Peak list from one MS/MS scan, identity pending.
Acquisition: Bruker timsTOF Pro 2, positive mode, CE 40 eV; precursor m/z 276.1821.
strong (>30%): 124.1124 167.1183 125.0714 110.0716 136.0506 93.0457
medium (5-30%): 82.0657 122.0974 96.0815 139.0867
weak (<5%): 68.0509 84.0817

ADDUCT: [M+H]+
PRECURSOR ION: C14H22N5O+
FORMULA: C14H21N5O
RDBE: 7
GROUPS: tertiary amine, urea, piperidine, pyrimidine
NAME: 3-(2-methylpyrimidin-4-yl)-1-[1-(prop-2-en-1-yl)piperidin-4-yl]urea
SMILES: C=CCN1CCC(NC(=O)Nc2ccnc(C)n2)CC1
